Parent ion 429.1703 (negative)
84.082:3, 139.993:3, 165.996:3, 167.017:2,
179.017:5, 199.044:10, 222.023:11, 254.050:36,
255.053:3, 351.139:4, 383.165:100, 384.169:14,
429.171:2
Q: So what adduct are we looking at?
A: [M+HCOO]-
Q: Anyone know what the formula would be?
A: C18H28N2O5S
Q: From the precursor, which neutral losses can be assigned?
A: CH2O2 (formic acid from the adduct) to 383.165
Q: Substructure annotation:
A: sulfone, methoxy, urea, benzene ring
Q: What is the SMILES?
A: COCCS(=O)(=O)c1ccc(CNC(=O)N2CCC(C)OC(C)C2)cc1
Q: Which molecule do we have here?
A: rac-(2R,7S)-N-{[4-(2-methoxyethanesulfonyl)phenyl]methyl}-2,7-dimethyl-1,4-oxazepane-4-carboxamide
Q: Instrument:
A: Bruker timsTOF Pro 2
Q: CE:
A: 20/40/60 eV combined
Q: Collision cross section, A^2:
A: 197.7
